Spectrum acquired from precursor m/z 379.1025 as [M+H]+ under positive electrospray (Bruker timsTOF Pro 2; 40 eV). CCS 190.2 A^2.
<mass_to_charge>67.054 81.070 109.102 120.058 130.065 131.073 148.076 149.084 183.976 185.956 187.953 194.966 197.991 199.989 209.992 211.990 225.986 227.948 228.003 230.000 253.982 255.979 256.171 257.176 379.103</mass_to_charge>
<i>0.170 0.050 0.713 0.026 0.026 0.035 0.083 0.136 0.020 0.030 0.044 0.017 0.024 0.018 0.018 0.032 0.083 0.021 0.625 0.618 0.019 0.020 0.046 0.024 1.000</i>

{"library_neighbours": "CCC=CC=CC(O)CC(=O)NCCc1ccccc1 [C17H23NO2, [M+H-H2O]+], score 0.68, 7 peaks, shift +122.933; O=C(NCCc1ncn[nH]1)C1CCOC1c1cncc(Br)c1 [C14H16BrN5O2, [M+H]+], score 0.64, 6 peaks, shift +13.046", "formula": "C18H23BrN2O2", "fragments": "228.003 C9H11BrNO+; 149.084 C9H11NO+; 148.076 C9H10NO+; 109.102 C8H13+; 67.054 C5H7+", "rdbe": "8", "groups": "amide; pyridine; aryl bromide", "smiles": "O=C(NC12CCC(CC1)CC2)C1CCOC1c1cncc(Br)c1"}
